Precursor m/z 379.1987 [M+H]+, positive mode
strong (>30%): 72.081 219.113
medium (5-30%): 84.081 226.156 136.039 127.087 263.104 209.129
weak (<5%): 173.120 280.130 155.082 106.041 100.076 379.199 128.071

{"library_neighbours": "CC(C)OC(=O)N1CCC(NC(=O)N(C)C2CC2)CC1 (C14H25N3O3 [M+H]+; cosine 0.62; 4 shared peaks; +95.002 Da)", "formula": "C18H26N4O5", "fragments": "219.113 C12H15N2O2+; 84.081 C5H10N+; 72.081 C4H10N+", "class": "Carboxylic acids and derivatives / Amino acids, peptides, and analogues", "smiles": "NC(CCCCNC(=O)OCc1ccc([N+](=O)[O-])cc1)C(=O)N1CCCC1", "instrument": "Orbitrap ID-X", "collision_energy": "NCE 30%"}
